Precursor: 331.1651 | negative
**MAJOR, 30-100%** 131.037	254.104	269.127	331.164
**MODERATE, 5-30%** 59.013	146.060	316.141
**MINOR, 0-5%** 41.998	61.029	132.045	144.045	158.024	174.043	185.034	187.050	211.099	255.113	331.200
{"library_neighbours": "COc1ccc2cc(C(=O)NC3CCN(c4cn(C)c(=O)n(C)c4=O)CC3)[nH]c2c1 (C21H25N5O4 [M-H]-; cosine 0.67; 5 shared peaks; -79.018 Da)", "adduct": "[M-H]-", "formula": "C18H24N2O4", "precursor_ion": "C18H23N2O4-", "fragments": "316.141 C17H20N2O4-; 269.127 C16H17N2O2-; 254.104 C15H14N2O2-; 131.037 C8H5NO-; 59.013 C2H3O2-", "neutral_losses": "CH3 (a methyl radical) to 316.141", "diagnostic_ions": "41.998 = cyanate", "groups": "amide; alcohol; methoxy; benzene ring; indole", "smiles": "COc1ccc2cc(C(=O)NCC3(OCCO)CCCC3)[nH]c2c1", "instrument": "Orbitrap ID-X", "collision_energy": "stepped or merged NCE 20/30/60"}
